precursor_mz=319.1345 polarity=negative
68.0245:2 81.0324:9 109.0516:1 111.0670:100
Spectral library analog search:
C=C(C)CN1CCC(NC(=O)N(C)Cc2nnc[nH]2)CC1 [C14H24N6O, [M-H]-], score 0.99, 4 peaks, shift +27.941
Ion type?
[M-H]-
What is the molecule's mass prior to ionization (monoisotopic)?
320.1419
Elemental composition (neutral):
C14H20N6OS
Best-matching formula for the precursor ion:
C14H19N6OS-
Lost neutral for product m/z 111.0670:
C10H12N2OS
Which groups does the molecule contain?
urea; thiazole
SMILES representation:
CN(Cc1nnc[nH]1)C(=O)Nc1ncc(C2CCCCC2)s1
Which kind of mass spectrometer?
Bruker timsTOF Pro 2
Which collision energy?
40 eV
Collision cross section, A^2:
193.3
